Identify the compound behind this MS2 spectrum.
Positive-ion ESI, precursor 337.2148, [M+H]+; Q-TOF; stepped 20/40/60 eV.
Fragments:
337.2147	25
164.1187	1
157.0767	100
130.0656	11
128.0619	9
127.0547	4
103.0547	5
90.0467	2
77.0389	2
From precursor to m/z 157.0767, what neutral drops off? C9H16N4
Which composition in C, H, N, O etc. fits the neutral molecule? C19H24N6
Compute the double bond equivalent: 11
Substructure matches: secondary amine, benzene ring, pyrazole
Assigned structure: CC(C)c1nc2n(n1)CC(NCc1ccc(-n3cccn3)cc1)CC2
